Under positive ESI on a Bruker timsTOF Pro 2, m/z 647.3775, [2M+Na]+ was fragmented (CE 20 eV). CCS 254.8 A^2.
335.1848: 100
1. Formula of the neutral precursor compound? C18H24N4O
